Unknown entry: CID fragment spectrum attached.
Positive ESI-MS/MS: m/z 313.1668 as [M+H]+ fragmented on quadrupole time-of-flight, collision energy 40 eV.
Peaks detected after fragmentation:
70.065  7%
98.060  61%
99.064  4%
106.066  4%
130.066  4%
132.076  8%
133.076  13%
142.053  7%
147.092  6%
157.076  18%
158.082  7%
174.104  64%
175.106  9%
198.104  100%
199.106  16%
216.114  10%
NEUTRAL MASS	312.1586
PRECURSOR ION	C17H21N4O2+
FRAGMENTS	198.104 C12H12N3+, 174.104 C10H12N3+, 98.060 C5H8NO+
FORMULA	C17H20N4O2
RDBE	10
GROUPS	amide, lactam, benzene ring, pyrazole
SMILES	Cc1ccc(-n2ccc(NC(=O)CC3CCCC(=O)N3)n2)cc1
